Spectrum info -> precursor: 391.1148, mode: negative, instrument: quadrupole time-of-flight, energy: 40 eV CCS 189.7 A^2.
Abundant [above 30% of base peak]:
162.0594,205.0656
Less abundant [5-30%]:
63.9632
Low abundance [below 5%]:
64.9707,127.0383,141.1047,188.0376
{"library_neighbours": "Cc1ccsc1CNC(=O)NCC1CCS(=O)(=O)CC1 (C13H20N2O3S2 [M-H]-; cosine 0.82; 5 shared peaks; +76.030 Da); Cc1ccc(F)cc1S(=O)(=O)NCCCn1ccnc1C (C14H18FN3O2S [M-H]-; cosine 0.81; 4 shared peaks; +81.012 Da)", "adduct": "[M+HCOO]-", "neutral_mass": "346.1163", "formula": "C15H20F2N2O3S", "smiles": "O=C(NCCc1ccc(F)c(F)c1)NCC1CCS(=O)(=O)CC1", "name": "3-[2-(3,4-difluorophenyl)ethyl]-1-[(1,1-dioxo-1lambda6-thian-4-yl)methyl]urea"}
